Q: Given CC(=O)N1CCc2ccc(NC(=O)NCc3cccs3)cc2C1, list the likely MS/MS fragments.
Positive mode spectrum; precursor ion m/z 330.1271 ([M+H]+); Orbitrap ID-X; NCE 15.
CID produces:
330.127 (10, C17H20N3O2S+), 246.124 (38, C13H16N3O2+), 232.109 (41, C12H14N3O2+), 217.097 (26, C12H13N2O2+), 204.113 (3, C11H14N3O+), 190.098 (11, C10H12N3O+), 97.010 (100, C5H5S+)
